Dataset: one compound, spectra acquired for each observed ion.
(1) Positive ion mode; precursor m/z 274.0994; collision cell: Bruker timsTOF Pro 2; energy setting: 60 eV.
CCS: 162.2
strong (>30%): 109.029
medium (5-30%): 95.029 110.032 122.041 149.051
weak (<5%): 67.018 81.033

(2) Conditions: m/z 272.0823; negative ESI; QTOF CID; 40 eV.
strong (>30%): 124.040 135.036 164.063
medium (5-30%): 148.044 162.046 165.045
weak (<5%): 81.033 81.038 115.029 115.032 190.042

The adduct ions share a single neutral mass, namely 273.0921 from 274.0994 as [M+H]+, 273.0896 from 272.0823 as [M-H]-.
{"formula": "C14H12FN3O2", "fragments": "from the [M-H]- precursor, 164.063 C8H7FN3-, 162.046 C8H5FN3-, 148.044 C8H5FN2-, 135.036 C7H4FN2-, 124.040 C6H6NO2-", "smiles": "Cc1occc1C(=O)NCc1nc2cc(F)ccc2[nH]1", "name": "N-[(5-fluoro-1H-1,3-benzodiazol-2-yl)methyl]-2-methylfuran-3-carboxamide"}
